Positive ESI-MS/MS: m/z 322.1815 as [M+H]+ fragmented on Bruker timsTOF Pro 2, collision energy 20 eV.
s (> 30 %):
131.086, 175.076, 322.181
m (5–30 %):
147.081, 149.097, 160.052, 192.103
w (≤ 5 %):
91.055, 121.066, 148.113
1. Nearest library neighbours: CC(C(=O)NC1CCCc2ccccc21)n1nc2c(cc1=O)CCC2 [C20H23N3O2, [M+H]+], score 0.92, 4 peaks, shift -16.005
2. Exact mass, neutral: 321.1729
3. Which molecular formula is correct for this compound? C21H23NO2
4. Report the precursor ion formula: C21H24NO2+
5. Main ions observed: 175.076 C11H11O2+, 160.052 C10H8O2+, 149.097 C10H13O+, 147.081 C10H11O+, 131.086 C10H11+
6. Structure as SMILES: COc1ccccc1C1CC1C(=O)NCC1CCc2ccccc21
